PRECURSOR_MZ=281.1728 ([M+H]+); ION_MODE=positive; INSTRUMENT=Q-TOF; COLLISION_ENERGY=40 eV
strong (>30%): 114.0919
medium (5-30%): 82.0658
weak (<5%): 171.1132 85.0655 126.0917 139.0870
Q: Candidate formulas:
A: C12H20N6O2 (+2.7 ppm), C10H25N4O3P (-3.2 ppm), C11H25ClN4O2 (-3.9 ppm), C7H21ClN10 (+5.7 ppm), C17H22F2O (+5.9 ppm); 15 CHNOPSFCl formulas within 10 ppm
Q: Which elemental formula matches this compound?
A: C12H20N6O2
Q: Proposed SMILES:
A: COCC1(C(N)=O)CCCN1Cc1nnnn1C1CC1
